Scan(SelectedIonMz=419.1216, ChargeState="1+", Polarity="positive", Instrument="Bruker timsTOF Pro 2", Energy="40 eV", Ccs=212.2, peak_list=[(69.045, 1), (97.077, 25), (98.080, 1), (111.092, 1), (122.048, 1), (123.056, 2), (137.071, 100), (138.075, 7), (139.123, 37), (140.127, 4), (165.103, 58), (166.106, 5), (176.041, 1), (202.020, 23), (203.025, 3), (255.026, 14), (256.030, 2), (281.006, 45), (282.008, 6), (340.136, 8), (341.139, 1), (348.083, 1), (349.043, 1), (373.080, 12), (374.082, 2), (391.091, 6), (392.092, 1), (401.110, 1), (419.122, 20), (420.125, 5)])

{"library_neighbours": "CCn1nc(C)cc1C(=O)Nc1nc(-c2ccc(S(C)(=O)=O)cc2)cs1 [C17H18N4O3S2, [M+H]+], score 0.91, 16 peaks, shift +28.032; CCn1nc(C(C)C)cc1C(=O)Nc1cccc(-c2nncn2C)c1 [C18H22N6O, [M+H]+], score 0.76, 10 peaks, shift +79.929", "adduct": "[M+H]+", "formula": "C19H22N4O3S2", "fragments": "202.020 C10H6N2OS+, 165.103 C9H13N2O+, 139.123 C8H15N2+, 137.071 C7H9N2O+, 97.077 C5H9N2+", "groups": "amide, sulfone, benzene ring, pyrazole, thiazole", "smiles": "CCn1nc(C(C)C)cc1C(=O)Nc1nc(-c2ccc(S(C)(=O)=O)cc2)cs1", "name": "1-ethyl-N-[4-(4-methanesulfonylphenyl)-1,3-thiazol-2-yl]-3-(propan-2-yl)-1H-pyrazole-5-carboxamide"}
